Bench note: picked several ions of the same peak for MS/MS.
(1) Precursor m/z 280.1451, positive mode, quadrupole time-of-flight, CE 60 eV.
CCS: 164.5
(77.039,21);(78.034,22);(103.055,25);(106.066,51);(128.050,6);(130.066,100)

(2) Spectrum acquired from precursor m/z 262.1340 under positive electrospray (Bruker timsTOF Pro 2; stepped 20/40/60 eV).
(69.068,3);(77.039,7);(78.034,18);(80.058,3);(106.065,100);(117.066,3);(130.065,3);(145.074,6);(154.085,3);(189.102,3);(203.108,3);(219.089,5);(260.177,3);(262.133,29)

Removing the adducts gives 279.1378 from 280.1451 as [M+H]+, 279.1373 from 262.1340 as [M+H-H2O]+.
FORMULA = C17H17N3O
FRAGMENTS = from the [M+H-H2O]+ precursor, 145.074 C9H9N2+; 106.065 C7H8N+; 78.034 C5H4N+; 77.039 C6H5+
SMILES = CC(NC(=O)Cc1c[nH]c2ccccc12)c1ccccn1
